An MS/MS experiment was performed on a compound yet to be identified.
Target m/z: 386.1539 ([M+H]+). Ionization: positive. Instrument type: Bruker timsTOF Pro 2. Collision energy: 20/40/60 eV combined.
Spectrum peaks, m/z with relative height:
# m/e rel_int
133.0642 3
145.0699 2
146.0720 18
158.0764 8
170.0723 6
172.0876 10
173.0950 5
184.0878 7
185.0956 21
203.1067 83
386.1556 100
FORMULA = C20H23N3O3S
SMILES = Cc1cc(C)c(S(=O)(=O)Nc2ccc3[nH]c(C4CCCO4)nc3c2)c(C)c1
